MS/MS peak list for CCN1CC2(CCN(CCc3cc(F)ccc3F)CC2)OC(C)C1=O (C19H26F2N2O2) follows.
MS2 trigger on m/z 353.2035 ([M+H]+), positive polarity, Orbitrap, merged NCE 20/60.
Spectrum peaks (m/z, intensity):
# Ion m/z,abundance [%]
58.0650,3
70.0649,2
91.0541,7
96.0806,9
110.0963,3
112.1120,6
119.0491,5
121.0448,52
124.1121,2
129.0448,9
141.0512,100
170.0780,14
236.1256,4
353.2038,54
